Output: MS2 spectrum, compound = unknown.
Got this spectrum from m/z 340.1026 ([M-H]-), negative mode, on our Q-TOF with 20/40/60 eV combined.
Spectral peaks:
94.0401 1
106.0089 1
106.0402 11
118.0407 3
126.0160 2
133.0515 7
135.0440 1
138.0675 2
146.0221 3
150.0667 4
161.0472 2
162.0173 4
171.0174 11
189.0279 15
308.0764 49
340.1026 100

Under [M-H]-, neutral M equals 340.1026 + 1.0073 = 341.1099 Da.
63 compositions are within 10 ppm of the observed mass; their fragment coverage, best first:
C14H14F3N5O2 -0.2 ppm, 100%
C12H19N7OS2 +1.8 ppm, 100%
C17H13F2N5O +3.1 ppm, 100%
C12H19F3N3O3P -5.1 ppm, 100%
Tie-break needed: C14H14F3N5O2 = C12H19N7OS2 on fragment coverage. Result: C14H14F3N5O2 (-0.2 ppm, RDBE 9).
Top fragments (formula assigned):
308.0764 C13H9F3N5O-, loss of methanol (CH4O)
189.0279 C7H4F3N2O-, loss of C7H9N3O
171.0174 C7H2F3N2-, loss of C7H11N3O2
150.0667 C7H8N3O-, loss of C7H5F3N2O
133.0515 C6H5N4-, loss of C8H8F3NO2
118.0407 C6H4N3-, loss of C8H9F3N2O2
106.0402 C5H4N3-, loss of C9H9F3N2O2
Pieces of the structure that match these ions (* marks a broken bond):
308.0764 *C1CC(c2ncn[nH]2)N(C(=O)c2ccc(C(F)(F)F)cn2)C1
189.0279 *N(*)C(=O)c1ccc(C(F)(F)F)cn1
150.0667 *CC(CC(*)c1ncn[nH]1)OC
133.0515 *C1CC(c2ncn[nH]2)N(*)C1
All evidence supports C14H14F3N5O2 with the connectivity c1(C2CC(OC)CN2C(=O)c2ccc(C(F)(F)F)cn2)ncn[nH]1.
